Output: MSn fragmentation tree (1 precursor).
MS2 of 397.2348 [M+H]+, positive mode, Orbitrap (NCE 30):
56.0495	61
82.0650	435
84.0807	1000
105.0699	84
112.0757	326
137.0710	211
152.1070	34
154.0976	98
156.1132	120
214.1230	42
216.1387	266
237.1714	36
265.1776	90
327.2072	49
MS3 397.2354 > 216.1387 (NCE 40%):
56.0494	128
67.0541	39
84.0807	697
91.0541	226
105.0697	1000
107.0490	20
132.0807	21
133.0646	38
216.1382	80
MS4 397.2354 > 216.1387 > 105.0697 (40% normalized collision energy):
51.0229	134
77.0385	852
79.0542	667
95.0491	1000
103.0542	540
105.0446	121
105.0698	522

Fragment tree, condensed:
C21H29N6O2+ -(C7H11N5O)-> C14H18NO+ -(C6H9NO)-> C8H9+
Question: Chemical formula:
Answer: C21H28N6O2
Question: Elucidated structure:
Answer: O=C(NC1CCN(C(=O)CCc2ccccc2)CC1)C1CCc2nnnn2CC1
